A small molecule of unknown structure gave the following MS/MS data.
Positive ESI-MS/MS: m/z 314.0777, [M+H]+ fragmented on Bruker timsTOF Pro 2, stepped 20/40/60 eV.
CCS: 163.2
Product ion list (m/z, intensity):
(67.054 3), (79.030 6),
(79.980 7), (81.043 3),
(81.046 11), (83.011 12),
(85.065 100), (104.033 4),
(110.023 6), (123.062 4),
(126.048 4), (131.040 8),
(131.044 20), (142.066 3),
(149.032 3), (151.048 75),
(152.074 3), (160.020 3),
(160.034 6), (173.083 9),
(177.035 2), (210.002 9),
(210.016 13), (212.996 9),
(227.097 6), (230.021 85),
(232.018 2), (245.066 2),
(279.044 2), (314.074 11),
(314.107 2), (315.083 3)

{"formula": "C10H14F3N3O3S", "smiles": "n1cc(S(=O)(=O)NC2(C)CCOC2)cn1CC(F)(F)F", "name": "N-(3-methyloxolan-3-yl)-1-(2,2,2-trifluoroethyl)-1H-pyrazole-4-sulfonamide"}
